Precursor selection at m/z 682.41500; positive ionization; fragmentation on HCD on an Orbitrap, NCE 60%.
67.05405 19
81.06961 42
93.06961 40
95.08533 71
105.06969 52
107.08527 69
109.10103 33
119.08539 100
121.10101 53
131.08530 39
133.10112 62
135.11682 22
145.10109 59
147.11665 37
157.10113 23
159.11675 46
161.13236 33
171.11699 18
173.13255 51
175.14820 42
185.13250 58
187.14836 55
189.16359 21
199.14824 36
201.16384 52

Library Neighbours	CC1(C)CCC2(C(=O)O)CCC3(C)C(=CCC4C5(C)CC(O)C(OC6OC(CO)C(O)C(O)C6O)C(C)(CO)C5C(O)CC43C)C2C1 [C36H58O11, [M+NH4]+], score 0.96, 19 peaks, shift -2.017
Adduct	[M+NH4]+
Formula	C36H56O11
Name	Ilexhainanoside D
Smiles	CC1(C)CCC2(C(=O)OC3OC(CO)C(O)C(O)C3O)CCC3(C)C(=CCC4C5(C)CCC(O)C(C)(C(=O)O)C5CCC43C)C2C1O
Reported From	Ilex hainanensis
